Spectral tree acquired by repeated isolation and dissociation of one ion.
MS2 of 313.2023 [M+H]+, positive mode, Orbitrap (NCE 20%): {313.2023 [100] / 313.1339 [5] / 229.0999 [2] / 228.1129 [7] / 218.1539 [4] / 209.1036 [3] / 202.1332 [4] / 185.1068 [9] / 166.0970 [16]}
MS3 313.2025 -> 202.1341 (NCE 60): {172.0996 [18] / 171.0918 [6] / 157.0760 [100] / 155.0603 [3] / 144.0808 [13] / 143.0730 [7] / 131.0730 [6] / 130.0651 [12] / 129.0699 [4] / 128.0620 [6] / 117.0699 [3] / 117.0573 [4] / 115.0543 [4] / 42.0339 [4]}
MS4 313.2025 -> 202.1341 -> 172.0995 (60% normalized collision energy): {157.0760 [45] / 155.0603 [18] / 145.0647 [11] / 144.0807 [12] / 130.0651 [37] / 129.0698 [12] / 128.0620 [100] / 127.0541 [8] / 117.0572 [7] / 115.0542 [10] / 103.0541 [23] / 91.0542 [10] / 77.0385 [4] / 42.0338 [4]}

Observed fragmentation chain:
C18H25N4O+ -(C6H9NO)-> C12H16N3+ -(CH4N)-> C11H12N2+
1. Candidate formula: C18H24N4O
2. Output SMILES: Cn1nccc1-c1ccc(CCNC(=O)NC2CCCC2)cc1
3. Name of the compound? 3-cyclopentyl-1-{2-[4-(1-methyl-1H-pyrazol-5-yl)phenyl]ethyl}urea
